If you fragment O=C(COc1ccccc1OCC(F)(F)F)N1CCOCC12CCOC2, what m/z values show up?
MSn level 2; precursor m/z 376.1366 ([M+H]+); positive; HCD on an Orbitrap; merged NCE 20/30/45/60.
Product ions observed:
mass=71.0727;height=309
mass=83.0489;height=248
mass=98.0598;height=212
mass=99.0677;height=469
mass=112.0755;height=512
mass=113.0833;height=820
mass=128.0704;height=225
mass=140.0705;height=595
mass=141.0783;height=393
mass=154.0861;height=724
mass=185.1046;height=739
mass=376.1360;height=999
